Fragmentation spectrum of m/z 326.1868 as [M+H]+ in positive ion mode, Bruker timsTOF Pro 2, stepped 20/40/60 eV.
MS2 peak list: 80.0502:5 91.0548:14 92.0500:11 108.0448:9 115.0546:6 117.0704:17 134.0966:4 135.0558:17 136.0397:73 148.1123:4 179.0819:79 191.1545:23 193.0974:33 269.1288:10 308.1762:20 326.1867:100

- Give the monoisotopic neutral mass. 325.1790
- Calculated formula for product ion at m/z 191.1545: C12H19N2+
- Diagnostic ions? 91.0548 = benzyl/tropylium
- Molecular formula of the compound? C19H23N3O2
- Double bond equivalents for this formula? 10
- Annotation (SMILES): Cc1cncc(C(=O)N2CCN(C)C(Cc3ccccc3)C2)c1O
